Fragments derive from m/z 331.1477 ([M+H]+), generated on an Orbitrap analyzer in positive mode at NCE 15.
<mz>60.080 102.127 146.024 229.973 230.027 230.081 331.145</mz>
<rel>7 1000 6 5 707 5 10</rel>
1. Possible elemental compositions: C10H24ClFN6OS (-0.2 ppm), C18H22N2O2S (+0.7 ppm), C11H22N8S2 (-1.4 ppm), C10H26N4O4S2 (+2.7 ppm), C23H19FO (-4.8 ppm); 30 CHNOPSFCl formulas within 5 ppm
2. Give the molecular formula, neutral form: C18H22N2O2S
3. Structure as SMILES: CCCN(CCC)C(=O)c1ccccc1NC(=O)c1cccs1
